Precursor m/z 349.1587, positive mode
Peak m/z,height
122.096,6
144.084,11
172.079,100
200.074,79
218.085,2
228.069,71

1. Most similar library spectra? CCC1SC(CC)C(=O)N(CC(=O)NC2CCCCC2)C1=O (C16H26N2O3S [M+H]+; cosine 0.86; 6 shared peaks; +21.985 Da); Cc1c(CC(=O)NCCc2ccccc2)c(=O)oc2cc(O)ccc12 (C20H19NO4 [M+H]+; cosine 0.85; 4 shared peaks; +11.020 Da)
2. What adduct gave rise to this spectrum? [M+H]+
3. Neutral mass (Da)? 348.1508
4. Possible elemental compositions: C18H24N2O3S (+1.9 ppm), C16H29O4PS (-2.9 ppm), C16H26FO5P (+3.5 ppm); 34 CHNOPSFCl formulas within 5 ppm
5. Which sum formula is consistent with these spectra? C18H24N2O3S
6. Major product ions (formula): 228.069 C10H14NO3S+, 200.074 C9H14NO2S+, 172.079 C8H14NOS+, 144.084 C7H14NS+, 122.096 C8H12N+
7. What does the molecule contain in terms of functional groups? amide, imide, thioether, benzene ring
8. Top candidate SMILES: CCC1SC(CC)C(=O)N(CC(=O)Nc2cccc(C)c2C)C1=O
9. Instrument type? Orbitrap ID-X
10. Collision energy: NCE 20%
